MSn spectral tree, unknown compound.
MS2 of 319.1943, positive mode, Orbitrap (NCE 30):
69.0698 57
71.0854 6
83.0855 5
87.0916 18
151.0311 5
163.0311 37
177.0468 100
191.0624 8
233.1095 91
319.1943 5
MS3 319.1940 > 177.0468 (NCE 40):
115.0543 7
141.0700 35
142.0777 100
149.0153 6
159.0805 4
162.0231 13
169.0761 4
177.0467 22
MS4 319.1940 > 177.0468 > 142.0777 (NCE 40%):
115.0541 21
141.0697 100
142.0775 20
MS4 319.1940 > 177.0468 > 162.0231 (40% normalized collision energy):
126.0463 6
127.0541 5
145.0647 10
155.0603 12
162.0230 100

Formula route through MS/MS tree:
C19H28ClN2+ -(C8H18N2)-> C11H10Cl+ -(Cl)-> C11H10+
C19H28ClN2+ -(C8H18N2)-> C11H10Cl+ -(CH3)-> C10H7Cl+
- Adduct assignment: [M+H]+
- Top-ranked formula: C19H27ClN2
- Structure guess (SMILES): CC1(C)CCC(CN2CCNCC2)=C(c2ccc(Cl)cc2)C1
